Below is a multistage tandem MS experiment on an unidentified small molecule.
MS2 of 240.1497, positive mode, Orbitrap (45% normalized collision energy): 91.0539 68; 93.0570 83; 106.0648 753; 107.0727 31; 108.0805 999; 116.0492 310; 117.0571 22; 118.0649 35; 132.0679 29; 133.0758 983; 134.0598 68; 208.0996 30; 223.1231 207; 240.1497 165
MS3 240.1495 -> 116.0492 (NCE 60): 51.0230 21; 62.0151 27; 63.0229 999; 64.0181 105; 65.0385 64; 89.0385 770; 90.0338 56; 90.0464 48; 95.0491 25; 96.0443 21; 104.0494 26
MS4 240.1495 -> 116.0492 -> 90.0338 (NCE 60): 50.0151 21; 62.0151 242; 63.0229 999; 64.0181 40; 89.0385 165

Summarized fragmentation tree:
C15H18N3+ -(C7H12N2)-> C8H6N+ -(C2H2)-> C6H4N+
What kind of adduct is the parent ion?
[M+H]+
Chemical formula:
C15H17N3
Which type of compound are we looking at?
Benzenoids > Benzene and substituted derivatives > Toluenes
Candidate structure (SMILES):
Cc1ccccc1N=C(N)Nc1ccccc1C
Library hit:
1,3-Di-o-tolylguanidine
